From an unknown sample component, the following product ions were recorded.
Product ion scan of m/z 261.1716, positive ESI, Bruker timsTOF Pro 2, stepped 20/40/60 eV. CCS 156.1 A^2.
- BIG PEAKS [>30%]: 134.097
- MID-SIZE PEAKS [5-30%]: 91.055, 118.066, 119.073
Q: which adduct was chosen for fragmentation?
[M+H]+
What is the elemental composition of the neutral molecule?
C14H20N4O
Structure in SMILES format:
Cc1nnc(CN(C)Cc2ccccc2N(C)C)o1
